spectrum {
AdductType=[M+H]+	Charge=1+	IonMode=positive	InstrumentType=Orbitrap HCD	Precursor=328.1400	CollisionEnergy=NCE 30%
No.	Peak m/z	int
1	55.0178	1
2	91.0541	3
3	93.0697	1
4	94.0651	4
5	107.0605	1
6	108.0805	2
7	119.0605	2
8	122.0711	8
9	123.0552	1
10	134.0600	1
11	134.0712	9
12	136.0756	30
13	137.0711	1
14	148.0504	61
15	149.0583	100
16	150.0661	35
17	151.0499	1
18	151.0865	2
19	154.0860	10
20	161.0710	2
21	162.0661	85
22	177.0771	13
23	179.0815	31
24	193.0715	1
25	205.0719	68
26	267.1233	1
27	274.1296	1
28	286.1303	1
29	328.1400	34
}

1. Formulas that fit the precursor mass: C16H17N5O3 (-1.3 ppm), C15H25Cl2F2N (-1.5 ppm), C13H26FNO3S2 (-3.3 ppm), C9H22FN7OS2 (+4.9 ppm); 22 CHNOPSFCl formulas within 5 ppm
2. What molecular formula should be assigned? C16H17N5O3
3. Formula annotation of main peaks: 205.0719 C9H9N4O2+, 162.0661 C8H8N3O+, 150.0661 C7H8N3O+, 149.0583 C7H7N3O+, 148.0504 C7H6N3O+
4. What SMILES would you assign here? CC1(c2cnccn2)NC(=O)N(Cc2noc3c2CCCC3)C1=O
